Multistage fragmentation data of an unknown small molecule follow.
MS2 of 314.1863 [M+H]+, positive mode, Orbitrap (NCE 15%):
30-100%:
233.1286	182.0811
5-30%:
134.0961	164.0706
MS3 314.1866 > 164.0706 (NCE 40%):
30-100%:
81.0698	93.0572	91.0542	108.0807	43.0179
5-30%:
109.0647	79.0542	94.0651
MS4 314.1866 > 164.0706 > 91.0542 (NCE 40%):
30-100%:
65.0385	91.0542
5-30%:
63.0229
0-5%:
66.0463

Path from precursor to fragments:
C18H24N3O2+ -(C9H14N2)-> C9H10NO2+ -(C2H3NO2)-> C7H7+
FORMULA: C18H23N3O2
SMILES: n1(C)cccc1C1CCCN1C(=O)c1cc(C)c(CC)[nH]c1=O
